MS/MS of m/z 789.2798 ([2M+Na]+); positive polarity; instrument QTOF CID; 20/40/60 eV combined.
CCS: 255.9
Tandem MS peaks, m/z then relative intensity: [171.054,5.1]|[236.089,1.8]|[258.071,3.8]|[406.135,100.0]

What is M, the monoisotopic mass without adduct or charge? 383.1457
Report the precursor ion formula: C36H40F6N6NaO6+
Write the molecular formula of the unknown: C18H20F3N3O3
Double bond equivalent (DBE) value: 9
Functional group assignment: amide, methoxy, benzene ring, piperidine, trifluoromethyl
Which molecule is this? 3-[3-(4-methoxyphenyl)-1,2,4-oxadiazol-5-yl]-1-[3-(trifluoromethyl)piperidin-1-yl]propan-1-one
Inferred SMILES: COc1ccc(-c2noc(CCC(=O)N3CCCC(C(F)(F)F)C3)n2)cc1
